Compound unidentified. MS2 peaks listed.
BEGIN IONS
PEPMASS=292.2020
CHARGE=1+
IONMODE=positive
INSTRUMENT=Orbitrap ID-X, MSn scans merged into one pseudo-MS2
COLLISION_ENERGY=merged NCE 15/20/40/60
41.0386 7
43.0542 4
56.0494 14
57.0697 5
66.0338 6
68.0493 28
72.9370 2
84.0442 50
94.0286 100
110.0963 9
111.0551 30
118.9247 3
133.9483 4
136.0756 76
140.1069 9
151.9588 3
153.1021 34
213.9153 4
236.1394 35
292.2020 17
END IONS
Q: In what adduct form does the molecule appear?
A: [M+H]+
Q: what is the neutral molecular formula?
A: C16H25N3O2
Q: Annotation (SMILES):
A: CC(C)n1cccc1C(=O)NC1CC(=O)N(C(C)(C)C)C1
